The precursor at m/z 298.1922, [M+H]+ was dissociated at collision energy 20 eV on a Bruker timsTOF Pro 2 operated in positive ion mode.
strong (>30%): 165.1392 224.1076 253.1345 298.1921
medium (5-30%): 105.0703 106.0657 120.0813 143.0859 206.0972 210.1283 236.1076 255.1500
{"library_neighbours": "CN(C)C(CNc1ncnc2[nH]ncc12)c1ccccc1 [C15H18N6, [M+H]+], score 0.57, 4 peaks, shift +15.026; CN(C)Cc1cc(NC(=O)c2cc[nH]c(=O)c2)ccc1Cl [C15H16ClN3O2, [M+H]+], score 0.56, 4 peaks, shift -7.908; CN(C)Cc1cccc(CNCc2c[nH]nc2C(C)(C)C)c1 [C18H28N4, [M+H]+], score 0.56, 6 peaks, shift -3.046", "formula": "C18H23N3O", "precursor_ion": "C18H24N3O+", "rdbe": "9", "smiles": "CN(C)Cc1cccc(CNC(=O)c2[nH]ccc2C2CC2)c1"}
